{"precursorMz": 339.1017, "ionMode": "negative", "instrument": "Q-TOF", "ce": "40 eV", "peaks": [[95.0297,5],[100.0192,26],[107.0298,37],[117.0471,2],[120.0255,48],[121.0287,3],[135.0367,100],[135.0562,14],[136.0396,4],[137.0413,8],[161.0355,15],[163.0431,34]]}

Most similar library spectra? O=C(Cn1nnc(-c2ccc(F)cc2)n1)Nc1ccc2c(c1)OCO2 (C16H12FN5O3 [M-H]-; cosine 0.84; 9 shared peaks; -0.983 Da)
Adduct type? [M-H]-
What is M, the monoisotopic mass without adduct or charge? 340.1084
What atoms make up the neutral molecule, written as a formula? C16H13FN6O2
Write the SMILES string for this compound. c1(F)cccc(-c2nnn(CC(=O)Nc3ccc(C(N)=O)cc3)n2)c1
